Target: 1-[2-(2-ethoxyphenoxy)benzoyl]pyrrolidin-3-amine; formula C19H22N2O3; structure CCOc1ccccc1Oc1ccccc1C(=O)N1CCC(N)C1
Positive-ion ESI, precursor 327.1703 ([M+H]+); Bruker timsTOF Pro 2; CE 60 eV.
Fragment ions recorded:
M/Z,RA,label
213.056,99,C13H9O3+
185.061,100,C12H9O2+
184.053,60,C12H8O2+
157.066,41,C11H9O+
129.071,64,
128.063,71,
127.055,26,
92.026,21,C6H4O+
Ion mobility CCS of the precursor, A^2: 175.3
